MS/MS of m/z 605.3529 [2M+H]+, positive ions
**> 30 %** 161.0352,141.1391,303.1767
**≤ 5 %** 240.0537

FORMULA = C16H22N4O2
SMILES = CCC1CN(C)CCCN1C(=O)c1cc(-c2ccoc2)n[nH]1
INSTRUMENT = Bruker timsTOF Pro 2
COLLISION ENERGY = 60 eV
CCS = 244.9
